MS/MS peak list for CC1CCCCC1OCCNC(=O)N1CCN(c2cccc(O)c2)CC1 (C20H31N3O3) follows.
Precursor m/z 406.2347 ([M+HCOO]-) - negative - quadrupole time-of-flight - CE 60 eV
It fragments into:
107.035	32
108.045	14
111.081	11
120.046	100
120.056	13
120.113	2
122.059	15
177.105	88
CCS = 204.7
